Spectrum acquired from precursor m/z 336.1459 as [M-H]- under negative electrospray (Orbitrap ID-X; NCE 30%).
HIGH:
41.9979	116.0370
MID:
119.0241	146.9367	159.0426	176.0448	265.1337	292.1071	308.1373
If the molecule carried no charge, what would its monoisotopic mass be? 337.1539. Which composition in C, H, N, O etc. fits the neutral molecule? C18H19N5O2. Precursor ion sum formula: C18H18N5O2-. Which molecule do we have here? 4-[5-(4-tert-butylphenoxy)-1H-tetraazol-1-yl]benzamide. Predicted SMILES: n1nc(Oc2ccc(C(C)(C)C)cc2)n(-c2ccc(C(N)=O)cc2)n1.
